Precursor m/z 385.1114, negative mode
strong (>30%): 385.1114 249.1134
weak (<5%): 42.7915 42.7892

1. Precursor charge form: [M-H]-
2. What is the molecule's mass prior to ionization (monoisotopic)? 386.1201
3. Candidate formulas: C14H28ClN2O4PS (-2.4 ppm), C12H22ClF2N6O2P (-3.0 ppm), C22H18N4OS (-3.8 ppm), C12H23ClN4O8 (-4.6 ppm), C8H19ClF4N8O3 (-4.7 ppm); 72 CHNOPSFCl formulas within 5 ppm
4. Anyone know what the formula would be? C22H18N4OS
5. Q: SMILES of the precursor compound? CNC(=O)c1ccccc1Sc1ccc2c(C=Cc3ccccn3)n[nH]c2c1
6. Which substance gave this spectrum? Axitinib
7. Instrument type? Orbitrap ID-X
8. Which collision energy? NCE 20%
